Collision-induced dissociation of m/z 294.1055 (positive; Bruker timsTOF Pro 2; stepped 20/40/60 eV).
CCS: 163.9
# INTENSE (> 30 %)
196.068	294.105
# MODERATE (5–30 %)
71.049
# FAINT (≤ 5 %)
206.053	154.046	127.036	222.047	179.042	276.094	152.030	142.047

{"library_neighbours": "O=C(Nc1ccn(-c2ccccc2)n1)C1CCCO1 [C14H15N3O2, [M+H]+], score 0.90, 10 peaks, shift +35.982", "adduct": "[M+H]+", "candidate_formulas": "C14H13F2N3O2 (+2.2 ppm), C8H15F4N3O4 (-5.6 ppm), C7H18F3N5S2 (+9.0 ppm); 33 CHNOPSFCl formulas within 10 ppm", "formula": "C14H13F2N3O2", "fragments": "276.094 C14H12F2N3O+, 222.047 C10H6F2N3O+, 206.053 C10H6F2N3+, 196.068 C9H8F2N3+, 179.042 C9H5F2N2+, 71.049 C4H7O+", "rdbe": "9", "smiles": "c1(NC(=O)C2CCCO2)cc(-c2c(F)cccc2F)[nH]n1"}
